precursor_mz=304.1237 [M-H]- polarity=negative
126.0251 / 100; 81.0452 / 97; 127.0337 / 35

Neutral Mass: 305.1310
Formula: C14H19N5OS
Fragments: 127.0337 C5H7N2S-, 126.0251 C5H6N2S-, 81.0452 C4H5N2-
Groups: amide; piperazine; pyrazole; thiazole
Smiles: c1(C(=O)N2CCN(c3nc(C)c(C)s3)CC2)cn[nH]c1C
Instrument: Orbitrap ID-X
Collision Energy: 60% (normalized)
